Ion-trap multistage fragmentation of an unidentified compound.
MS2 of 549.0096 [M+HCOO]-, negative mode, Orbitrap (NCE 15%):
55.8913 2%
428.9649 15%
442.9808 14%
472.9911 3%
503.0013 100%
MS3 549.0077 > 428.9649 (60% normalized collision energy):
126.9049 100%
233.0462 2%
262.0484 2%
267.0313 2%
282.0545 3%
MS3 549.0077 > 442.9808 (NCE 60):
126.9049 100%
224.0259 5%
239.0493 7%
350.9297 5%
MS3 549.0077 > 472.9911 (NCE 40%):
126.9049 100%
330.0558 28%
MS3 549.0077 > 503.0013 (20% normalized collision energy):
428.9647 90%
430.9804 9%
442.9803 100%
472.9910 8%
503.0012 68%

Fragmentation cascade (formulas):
C18H16F2IN4O6- -(CH2O2)-> C17H14F2IN4O4-
Write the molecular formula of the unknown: C17H15F2IN4O4. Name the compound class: Pyrido2,3-dpyrimidines. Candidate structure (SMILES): Cn1c(=O)c(F)c(Nc2ccc(I)cc2F)c2c(=O)n(CC(O)CO)cnc21.
